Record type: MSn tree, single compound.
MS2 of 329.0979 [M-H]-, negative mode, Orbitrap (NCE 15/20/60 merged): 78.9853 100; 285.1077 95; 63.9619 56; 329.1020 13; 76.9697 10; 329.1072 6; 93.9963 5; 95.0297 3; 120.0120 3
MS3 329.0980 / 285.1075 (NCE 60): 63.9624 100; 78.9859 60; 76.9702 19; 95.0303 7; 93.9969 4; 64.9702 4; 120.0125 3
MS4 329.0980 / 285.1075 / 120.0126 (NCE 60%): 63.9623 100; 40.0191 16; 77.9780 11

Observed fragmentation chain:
C14H18FN2O4S-, minus CO2 gives C13H18FN2O2S-, minus C10H12FN gives C3H6NO2S-
Formula	C14H19FN2O4S
Smiles	c1(C(C(=O)O)N2CCCN(S(C)(=O)=O)CC2)ccc(F)cc1
